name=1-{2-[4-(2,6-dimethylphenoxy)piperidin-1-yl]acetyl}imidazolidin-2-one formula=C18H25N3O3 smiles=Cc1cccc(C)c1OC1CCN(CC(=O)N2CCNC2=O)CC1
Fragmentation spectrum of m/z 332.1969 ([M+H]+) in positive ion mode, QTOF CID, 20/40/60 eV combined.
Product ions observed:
84.081   7 = C5H10N+, 96.081   12 = C6H10N+, 98.097   37 = C6H12N+, 99.056   19 = C4H7N2O+, 124.076   16 = C7H10NO+,
127.051   31 = C5H7N2O2+, 156.077   4 = C6H10N3O2+, 210.124   25 = C10H16N3O2+, 218.154   7 = C14H20NO+, 332.198   100 = C18H26N3O3+
